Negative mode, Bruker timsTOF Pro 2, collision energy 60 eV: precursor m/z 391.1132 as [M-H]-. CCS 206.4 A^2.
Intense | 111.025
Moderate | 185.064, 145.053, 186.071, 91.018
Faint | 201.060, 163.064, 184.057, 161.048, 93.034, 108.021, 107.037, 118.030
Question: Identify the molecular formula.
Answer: C19H21FN2O4S
Question: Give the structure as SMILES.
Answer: N(CC1CC1)S(=O)(=O)c1ccc(NC(=O)C(C)Oc2cccc(F)c2)cc1
Question: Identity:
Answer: N-{4-[(cyclopropylmethyl)sulfamoyl]phenyl}-2-(3-fluorophenoxy)propanamide
